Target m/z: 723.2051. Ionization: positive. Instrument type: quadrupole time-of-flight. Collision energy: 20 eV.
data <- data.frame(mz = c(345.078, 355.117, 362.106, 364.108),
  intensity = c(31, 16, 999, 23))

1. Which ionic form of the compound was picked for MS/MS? [2M+H]+
2. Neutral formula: C16H13F2N5O3
3. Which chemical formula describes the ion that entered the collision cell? C32H27F4N10O6+
4. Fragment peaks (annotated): 362.106 C16H14F2N5O3+
